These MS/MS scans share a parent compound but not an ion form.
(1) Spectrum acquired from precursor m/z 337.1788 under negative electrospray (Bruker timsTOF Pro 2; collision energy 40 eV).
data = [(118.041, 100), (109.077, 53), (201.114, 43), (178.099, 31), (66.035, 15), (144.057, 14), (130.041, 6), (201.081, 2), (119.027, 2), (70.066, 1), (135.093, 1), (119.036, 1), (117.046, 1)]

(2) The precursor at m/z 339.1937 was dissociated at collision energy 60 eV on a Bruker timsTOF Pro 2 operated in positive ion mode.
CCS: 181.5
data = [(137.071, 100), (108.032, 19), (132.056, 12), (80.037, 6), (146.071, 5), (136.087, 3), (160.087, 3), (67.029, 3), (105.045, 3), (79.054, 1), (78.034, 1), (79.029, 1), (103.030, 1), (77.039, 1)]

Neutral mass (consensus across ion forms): 338.1861 from 337.1788 as [M-H]-, 338.1864 from 339.1937 as [M+H]+
{"formula": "C18H22N6O", "fragments": "from the [M-H]- precursor, 201.114 C11H13N4-; 178.099 C9H12N3O-; 118.041 C6H4N3-; 109.077 C6H9N2-; 66.035 C4H4N-", "smiles": "CCCc1cc(C(=O)N2CCCN(c3ncccc3C#N)CC2)[nH]n1", "name": "2-[4-(3-propyl-1H-pyrazole-5-carbonyl)-1,4-diazepan-1-yl]pyridine-3-carbonitrile"}
